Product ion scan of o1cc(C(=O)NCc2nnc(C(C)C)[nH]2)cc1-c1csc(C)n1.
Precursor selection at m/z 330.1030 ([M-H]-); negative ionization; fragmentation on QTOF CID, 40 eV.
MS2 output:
mz:94.9962 ab:34.2 / mz:110.0731 ab:68.8 / mz:122.9910 ab:13.0 / mz:140.0831 ab:7.6 / mz:164.0172 ab:78.6 / mz:207.0244 ab:100.0 / mz:330.1051 ab:4.3
